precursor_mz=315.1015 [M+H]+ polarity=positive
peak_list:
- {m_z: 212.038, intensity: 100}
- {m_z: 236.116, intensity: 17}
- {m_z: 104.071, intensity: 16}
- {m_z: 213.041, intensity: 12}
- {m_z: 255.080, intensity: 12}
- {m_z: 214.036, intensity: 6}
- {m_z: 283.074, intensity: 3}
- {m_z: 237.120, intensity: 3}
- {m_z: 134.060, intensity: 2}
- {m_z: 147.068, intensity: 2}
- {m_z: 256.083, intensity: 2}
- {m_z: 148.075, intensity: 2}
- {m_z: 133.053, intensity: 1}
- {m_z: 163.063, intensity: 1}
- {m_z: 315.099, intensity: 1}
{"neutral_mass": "314.0936", "candidate_formulas": "C13H18N2O5S (+1.8 ppm), C11H15ClF4N4 (+6.6 ppm), C10H22N2O5S2 (-8.9 ppm); 62 CHNOPSFCl formulas within 10 ppm", "formula": "C13H18N2O5S", "fragments": "236.116 C12H16N2O3+; 212.038 C9H10NO3S+; 104.071 C4H10NO2+", "smiles": "COC(=O)C(C)NC(=O)c1cc(C)ccc1NS(C)(=O)=O", "name": "methyl (2S)-2-[(2-methanesulfonamido-5-methylphenyl)formamido]propanoate", "instrument": "Bruker timsTOF Pro 2", "collision_energy": "20 eV", "ccs": "169.6"}
